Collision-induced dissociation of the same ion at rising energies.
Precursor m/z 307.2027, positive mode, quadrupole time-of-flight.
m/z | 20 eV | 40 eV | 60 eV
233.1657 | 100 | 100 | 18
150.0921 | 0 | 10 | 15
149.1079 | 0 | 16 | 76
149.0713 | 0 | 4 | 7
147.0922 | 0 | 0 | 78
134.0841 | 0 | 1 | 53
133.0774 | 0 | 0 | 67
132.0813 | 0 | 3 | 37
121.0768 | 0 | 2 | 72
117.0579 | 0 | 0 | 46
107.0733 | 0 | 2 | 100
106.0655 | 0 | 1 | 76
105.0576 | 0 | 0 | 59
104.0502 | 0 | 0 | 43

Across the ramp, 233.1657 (C14H21N2O+) is the base peak at the low end and 107.0733 (C7H9N+) at the high end.
The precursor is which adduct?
[M+H]+
Note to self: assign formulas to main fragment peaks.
233.1657 C14H21N2O+, 150.0921 C9H12NO+, 149.1079 C9H13N2+, 147.0922 C9H11N2+, 133.0774 C8H9N2+, 132.0813 C9H10N+, 121.0768 C7H9N2+, 117.0579 C8H7N+
So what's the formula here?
C17H26N2O3
Structure, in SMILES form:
CCOC(=O)C(C)Nc1ccc(C)c(NC(=O)C(C)(C)C)c1
Proposed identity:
ethyl 2-{[3-(2,2-dimethylpropanamido)-4-methylphenyl]amino}propanoate
